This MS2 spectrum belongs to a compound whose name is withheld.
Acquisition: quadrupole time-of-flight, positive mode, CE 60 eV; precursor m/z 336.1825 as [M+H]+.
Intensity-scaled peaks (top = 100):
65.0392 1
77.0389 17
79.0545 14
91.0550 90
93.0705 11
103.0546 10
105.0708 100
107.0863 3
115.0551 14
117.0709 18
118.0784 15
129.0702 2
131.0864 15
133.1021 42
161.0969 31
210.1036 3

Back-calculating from [M+H]+, 336.1825 - 1.0073 yields a neutral mass of 335.1752 Da.
28 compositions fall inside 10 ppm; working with C19H21N5O (+1.8 ppm; RDBE 12).
Fragment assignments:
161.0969 C11H13O+, loss of C8H9N5
133.1021 C10H13+, loss of C9H9N5O
131.0864 C10H11+, loss of C9H11N5O
118.0784 C9H10+, loss of C10H12N5O
117.0709 C9H9+, loss of C10H13N5O
115.0551 C9H7+, loss of C10H15N5O
79.0545 C6H7+, loss of C13H15N5O
77.0389 C6H5+, loss of C13H17N5O; phenyl
Cleaved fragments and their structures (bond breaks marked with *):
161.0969 *C(=O)c1cccc(C(C)(C)C)c1
133.1021 *c1cccc(C(C)(C)C)c1
131.0864 *c1cccc(C(C)(C)C)c1
79.0545 *c1cccc(*)c1
Solution: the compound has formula C19H21N5O and SMILES Cc1ccc(-n2nccc2NC(=O)c2cccc(C(C)(C)C)c2)nn1.
